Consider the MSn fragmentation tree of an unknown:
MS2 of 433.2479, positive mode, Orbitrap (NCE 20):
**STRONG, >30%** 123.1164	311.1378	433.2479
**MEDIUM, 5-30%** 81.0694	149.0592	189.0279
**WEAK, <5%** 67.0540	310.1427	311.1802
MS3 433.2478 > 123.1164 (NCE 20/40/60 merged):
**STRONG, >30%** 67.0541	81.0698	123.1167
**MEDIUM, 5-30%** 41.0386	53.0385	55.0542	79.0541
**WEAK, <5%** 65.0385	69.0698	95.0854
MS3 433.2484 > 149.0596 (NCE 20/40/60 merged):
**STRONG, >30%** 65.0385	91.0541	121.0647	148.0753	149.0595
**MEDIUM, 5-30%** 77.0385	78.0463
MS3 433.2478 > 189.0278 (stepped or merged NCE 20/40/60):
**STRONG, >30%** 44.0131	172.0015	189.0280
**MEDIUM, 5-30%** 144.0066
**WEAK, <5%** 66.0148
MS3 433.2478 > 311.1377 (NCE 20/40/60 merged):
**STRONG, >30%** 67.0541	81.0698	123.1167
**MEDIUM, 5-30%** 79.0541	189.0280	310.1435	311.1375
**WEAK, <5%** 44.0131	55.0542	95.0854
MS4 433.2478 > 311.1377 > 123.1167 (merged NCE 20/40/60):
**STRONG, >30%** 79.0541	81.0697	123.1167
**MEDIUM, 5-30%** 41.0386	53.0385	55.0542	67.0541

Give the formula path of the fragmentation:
C22H33F4N2O2+ -(C13H18F4N2O2)-> C9H15+
C22H33F4N2O2+ -(C18H28)-> C4H5F4N2O2+
C22H33F4N2O2+ -(C9H14)-> C13H19F4N2O2+ -(C4H4F4N2O2)-> C9H15+
adduct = [M+H]+
formula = C22H32F4N2O2
smiles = CC(NC(=O)C(F)(F)C(F)(F)C(=O)NC(C)C1CC2CCC1C2)C1CC2CCC1C2
